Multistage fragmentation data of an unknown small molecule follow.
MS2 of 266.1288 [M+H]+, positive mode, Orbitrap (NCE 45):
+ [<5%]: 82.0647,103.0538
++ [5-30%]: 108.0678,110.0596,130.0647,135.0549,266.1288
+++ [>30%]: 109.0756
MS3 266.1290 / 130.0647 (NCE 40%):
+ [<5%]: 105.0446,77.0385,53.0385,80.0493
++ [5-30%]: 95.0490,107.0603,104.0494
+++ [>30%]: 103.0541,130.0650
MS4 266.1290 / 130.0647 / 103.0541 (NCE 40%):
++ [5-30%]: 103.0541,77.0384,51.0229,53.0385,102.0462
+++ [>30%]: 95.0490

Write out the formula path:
C16H16N3O+, minus C7H8N2O gives C9H8N+, minus CHN gives C8H7+
1. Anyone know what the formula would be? C16H15N3O
2. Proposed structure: Cc1ccncc1NC(=O)C(C)c1cccc(C#N)c1
